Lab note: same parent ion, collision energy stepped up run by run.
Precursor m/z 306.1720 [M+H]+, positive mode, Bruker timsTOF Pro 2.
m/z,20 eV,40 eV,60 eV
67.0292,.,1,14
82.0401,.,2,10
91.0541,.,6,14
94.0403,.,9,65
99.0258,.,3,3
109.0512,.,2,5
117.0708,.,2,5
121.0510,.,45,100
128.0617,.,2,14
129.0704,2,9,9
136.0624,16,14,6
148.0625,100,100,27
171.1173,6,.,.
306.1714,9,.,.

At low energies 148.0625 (C6H6N5+) dominates the spectrum; 121.0510 (C5H5N4+) does so at high energies.
1. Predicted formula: C18H19N5
2. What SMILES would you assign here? c1ccc(C2N(c3nccn4cnnc34)CC23CCCC3)cc1
3. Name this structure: 1-phenyl-2-{[1,2,4]triazolo[4,3-a]pyrazin-8-yl}-2-azaspiro[3.4]octane
